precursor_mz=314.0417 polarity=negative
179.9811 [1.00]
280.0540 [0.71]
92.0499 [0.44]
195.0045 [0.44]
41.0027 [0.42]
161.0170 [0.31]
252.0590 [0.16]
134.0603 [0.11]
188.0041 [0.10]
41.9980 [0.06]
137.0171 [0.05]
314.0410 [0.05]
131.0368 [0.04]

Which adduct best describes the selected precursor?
[M-H]-
Based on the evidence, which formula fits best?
C15H13N3OS2
Fragment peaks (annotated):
195.0045 C8H7N2S2-; 179.9811 C7H4N2S2-; 134.0603 C8H8NO-; 92.0499 C6H6N-; 41.0027 C2HO-
Resolved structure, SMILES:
c1(NC(=O)CSCc2ccc3nsnc3c2)ccccc1
Instrument:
Orbitrap ID-X
Energy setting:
30% (normalized)
